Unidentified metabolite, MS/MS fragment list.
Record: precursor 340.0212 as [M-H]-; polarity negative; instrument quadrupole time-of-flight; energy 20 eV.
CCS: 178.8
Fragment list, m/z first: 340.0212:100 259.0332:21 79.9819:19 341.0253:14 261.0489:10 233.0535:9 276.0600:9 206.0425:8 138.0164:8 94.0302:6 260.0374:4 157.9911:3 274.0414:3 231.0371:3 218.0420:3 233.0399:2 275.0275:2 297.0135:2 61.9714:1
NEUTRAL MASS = 341.0282
FORMULA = C13H9F2N3O4S
RDBE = 10
GROUPS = sulfonamide; benzene ring; furan; aryl fluoride
SMILES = c1cc(F)c(F)cc1-c1noc(-c2cc(S(N)(=O)=O)c(C)o2)n1
